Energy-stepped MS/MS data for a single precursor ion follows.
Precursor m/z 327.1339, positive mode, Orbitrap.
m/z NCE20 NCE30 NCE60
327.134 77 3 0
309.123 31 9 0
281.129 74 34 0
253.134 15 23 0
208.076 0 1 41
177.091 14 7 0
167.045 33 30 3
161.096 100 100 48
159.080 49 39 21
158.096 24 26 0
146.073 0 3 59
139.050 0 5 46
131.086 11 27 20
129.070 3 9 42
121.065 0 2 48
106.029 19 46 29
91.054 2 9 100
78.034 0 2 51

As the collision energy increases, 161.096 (C11H13O+) gives way to 91.054 (C7H7+) as the dominant ion.
{"adduct": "[M+H]+", "fragments": "309.123 C18H17N2O3+; 281.129 C17H17N2O2+; 253.134 C16H17N2O+; 167.045 C7H7N2O3+; 161.096 C11H13O+; 159.080 C11H11O+; 158.096 C11H12N+; 146.073 C10H10O+", "formula": "C18H18N2O4", "smiles": "COc1ccc(C(NC(=O)c2cc(C(=O)O)ccn2)C2CC2)cc1"}
